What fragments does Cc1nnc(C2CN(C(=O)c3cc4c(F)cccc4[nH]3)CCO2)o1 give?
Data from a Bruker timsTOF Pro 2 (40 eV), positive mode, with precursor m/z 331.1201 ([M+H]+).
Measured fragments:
intense: 162.036 [C9H5FNO+]
moderate: 170.093; 141.066 [C6H9N2O2+]; 134.040 [C8H5FN+]; 107.029; 86.060 [C4H8NO+]
faint: 205.078 [C11H10FN2O+]; 168.078; 99.055 [C4H7N2O+]
Ion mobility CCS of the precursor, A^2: 174.6
